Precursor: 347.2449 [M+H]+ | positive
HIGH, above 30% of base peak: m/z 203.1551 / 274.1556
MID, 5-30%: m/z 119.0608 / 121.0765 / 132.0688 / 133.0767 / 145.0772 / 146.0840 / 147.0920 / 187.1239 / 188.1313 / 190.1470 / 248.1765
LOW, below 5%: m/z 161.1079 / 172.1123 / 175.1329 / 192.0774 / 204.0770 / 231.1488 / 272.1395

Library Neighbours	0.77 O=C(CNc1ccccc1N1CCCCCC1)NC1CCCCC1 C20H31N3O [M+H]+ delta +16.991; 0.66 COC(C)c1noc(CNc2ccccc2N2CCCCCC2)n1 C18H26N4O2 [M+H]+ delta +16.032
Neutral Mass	346.2369
Formula	C19H30N4O2
Smiles	CC(C)CNC(=O)NC(=O)CNc1ccccc1N1CCCCCC1
Instrument	Bruker timsTOF Pro 2
Collision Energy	40 eV
Ccs	190.7
